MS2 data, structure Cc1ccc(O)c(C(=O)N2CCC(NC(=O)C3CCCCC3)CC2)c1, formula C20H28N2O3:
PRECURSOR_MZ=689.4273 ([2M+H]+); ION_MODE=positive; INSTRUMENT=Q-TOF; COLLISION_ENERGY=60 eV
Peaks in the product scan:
83.0844	37
84.0811	81
101.1074	74
135.0446	531
211.1805	999
235.1444	207
